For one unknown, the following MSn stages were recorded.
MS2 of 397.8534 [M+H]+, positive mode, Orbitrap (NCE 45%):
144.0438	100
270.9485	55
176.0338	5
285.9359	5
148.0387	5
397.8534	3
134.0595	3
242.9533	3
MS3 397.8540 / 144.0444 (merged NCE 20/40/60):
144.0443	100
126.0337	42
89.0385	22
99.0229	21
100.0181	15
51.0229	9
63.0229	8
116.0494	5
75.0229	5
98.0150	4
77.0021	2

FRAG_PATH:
C9H6I2NO+, minus I2 gives C9H6NO+
- Candidate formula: C9H5I2NO
- Classification: Quinolines and derivatives / Haloquinolines
- What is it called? iodoquinol
- Deduced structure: Oc1c(I)cc(I)c2cccnc12
